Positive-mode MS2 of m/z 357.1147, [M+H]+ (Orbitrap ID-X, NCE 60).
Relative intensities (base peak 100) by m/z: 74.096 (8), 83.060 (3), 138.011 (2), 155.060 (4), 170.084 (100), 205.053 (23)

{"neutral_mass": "356.1074", "precursor_ion": "C15H22ClN4O2S+", "fragments": "205.053 C11H10ClN2+, 170.084 C11H10N2+, 155.060 C10H7N2+, 74.096 C4H12N+", "formula": "C15H21ClN4O2S", "rdbe": "7", "groups": "sulfonamide; benzene ring; imidazole; aryl chloride", "smiles": "CCN(CC)S(=O)(=O)NC(c1ccc(Cl)cc1)c1nccn1C"}
